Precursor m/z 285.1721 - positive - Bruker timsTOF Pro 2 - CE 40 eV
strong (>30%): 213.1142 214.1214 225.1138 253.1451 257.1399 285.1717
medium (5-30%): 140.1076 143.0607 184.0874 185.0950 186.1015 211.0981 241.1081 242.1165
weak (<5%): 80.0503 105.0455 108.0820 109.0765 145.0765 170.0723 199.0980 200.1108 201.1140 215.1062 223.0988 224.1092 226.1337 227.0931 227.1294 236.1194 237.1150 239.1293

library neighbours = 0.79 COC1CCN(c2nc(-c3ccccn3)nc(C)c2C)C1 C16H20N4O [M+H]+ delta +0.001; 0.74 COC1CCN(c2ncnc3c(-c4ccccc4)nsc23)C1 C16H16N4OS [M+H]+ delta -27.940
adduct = [M+H]+
formula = C16H20N4O
fragments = 257.1399 C14H17N4O+, 225.1138 C13H13N4+, 213.1142 C12H13N4+
neutral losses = C2H4 (ethylene) to 257.1399
groups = methoxy, pyridine, pyrrolidine, pyrimidine
smiles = c1cc(-c2nc(C)c(C)c(N3CCC(OC)C3)n2)ccn1
